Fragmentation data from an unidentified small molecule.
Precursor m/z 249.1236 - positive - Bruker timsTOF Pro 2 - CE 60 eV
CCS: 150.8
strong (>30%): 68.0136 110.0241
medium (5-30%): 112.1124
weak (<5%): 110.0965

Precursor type [M+H-CH3OH]+; M(neutral) = 249.1236 + 31.0189 = 280.1425 Da.
Of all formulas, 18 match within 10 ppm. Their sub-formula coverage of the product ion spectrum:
C14H20N2O4 +0.8 ppm, 100%
C9H21ClN6O2 +3.9 ppm, 100%
C8H21N6O3P +4.5 ppm, 100%
Tie-break: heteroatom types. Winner C14H20N2O4 (+0.8 ppm, RDBE 6); runner-up C9H21ClN6O2 needs more element kinds.
Assigned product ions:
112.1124 C7H14N+, loss of C6H3NO3
110.0965 C7H12N+, loss of C6H5NO3
110.0241 C5H4NO2+, loss of C8H13NO
68.0136 C3H2NO+, loss of C10H15NO2
Product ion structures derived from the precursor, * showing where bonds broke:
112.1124 *N(C)C1(*)CCCCC1
110.0965 *N(C)C1(*)CCCCC1
110.0241 *C(=O)c1ncoc1C
68.0136 *c1ncoc1*
Candidate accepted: COC(=O)C1(N(C)C(=O)c2ncoc2C)CCCCC1, C14H20N2O4.
